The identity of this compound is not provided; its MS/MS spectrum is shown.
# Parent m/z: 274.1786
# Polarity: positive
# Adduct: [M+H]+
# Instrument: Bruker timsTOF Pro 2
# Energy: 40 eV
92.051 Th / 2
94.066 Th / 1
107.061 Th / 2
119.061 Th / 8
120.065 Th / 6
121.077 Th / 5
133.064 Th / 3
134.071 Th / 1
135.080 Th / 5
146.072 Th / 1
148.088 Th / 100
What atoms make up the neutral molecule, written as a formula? C13H19N7
Present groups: tertiary amine, pyrimidine
Annotated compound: 1-butyl-5-({5H,6H,7H,8H-pyrido[3,4-d]pyrimidin-7-yl}methyl)-1H-1,2,3,4-tetrazole
SMILES: CCCCn1nnnc1CN1CCc2cncnc2C1
